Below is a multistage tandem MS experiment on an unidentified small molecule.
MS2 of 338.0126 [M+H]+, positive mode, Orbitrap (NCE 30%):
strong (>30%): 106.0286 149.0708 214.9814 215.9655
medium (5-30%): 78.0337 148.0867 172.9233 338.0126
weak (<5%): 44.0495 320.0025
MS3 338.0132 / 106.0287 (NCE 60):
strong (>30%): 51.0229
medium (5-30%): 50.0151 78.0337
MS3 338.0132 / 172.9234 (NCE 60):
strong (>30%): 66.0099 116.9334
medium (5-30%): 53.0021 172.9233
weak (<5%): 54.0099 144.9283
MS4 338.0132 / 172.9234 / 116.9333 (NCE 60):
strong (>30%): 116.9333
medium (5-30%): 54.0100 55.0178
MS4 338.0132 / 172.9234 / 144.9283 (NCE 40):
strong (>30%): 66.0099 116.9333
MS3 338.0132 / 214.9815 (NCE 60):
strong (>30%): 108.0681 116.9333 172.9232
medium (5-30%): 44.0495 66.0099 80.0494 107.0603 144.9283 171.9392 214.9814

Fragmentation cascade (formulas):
C13H13BrN3O3+, minus C7H9BrN2O2 gives C6H4NO+
C13H13BrN3O3+, minus C8H11N3O gives C5H2BrO2+, minus C2O2 gives C3H2Br+
C13H13BrN3O3+, minus C8H11N3O gives C5H2BrO2+, minus CO gives C4H2BrO+
C13H13BrN3O3+, minus C6H5NO2 gives C7H8BrN2O+
What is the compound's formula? C13H12BrN3O3. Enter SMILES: c1cncc(C(=O)NCCNC(=O)c2ccc(Br)o2)c1.
